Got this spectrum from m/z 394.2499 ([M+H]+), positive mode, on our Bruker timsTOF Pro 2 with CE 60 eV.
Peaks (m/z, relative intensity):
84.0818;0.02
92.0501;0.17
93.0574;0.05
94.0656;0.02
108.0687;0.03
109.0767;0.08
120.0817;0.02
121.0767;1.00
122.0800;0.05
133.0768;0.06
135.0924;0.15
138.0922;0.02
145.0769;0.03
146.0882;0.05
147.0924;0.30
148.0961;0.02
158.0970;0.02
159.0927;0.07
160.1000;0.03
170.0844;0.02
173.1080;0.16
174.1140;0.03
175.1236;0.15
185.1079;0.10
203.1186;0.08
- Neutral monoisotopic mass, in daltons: 393.2416
- Which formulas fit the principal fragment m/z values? 175.1236 C11H15N2+, 173.1080 C11H13N2+, 147.0924 C9H11N2+, 121.0767 C7H9N2+, 92.0501 C6H6N+
- Deduce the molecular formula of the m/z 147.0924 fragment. C9H11N2+
- Product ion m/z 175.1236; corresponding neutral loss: C13H17NO2
- What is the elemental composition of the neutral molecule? C24H31N3O2
- List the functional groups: amide, aniline nitrogen, benzene ring, pyridine, piperidine
- Compound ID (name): 5-methyl-2-{4-[4-(4-methylphenoxy)piperidine-1-carbonyl]piperidin-1-yl}pyridine
- Predicted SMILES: Cc1ccc(OC2CCN(C(=O)C3CCN(c4ccc(C)cn4)CC3)CC2)cc1
